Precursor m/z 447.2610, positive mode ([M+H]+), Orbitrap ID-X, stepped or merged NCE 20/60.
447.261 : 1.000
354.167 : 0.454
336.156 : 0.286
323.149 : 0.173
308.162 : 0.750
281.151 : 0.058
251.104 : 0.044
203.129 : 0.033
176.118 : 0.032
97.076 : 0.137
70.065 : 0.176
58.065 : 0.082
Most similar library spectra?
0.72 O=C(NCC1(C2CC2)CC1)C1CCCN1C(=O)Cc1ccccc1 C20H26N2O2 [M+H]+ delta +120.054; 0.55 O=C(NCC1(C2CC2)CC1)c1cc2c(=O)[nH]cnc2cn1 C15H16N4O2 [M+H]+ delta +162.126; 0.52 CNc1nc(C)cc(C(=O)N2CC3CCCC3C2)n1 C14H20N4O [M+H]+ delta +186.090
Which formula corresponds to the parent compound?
C24H30N8O
Which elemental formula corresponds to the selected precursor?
C24H31N8O+
Which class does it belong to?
Diazinanes / Piperazines
What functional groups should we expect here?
lactam, tertiary amine, pyridine, piperazine, pyrimidine
Please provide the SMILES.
CN1CCN(c2ccc(Nc3ncc4cc5n(c4n3)C3(CCCCC3)CNC5=O)nc2)CC1
Name:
Trilaciclib
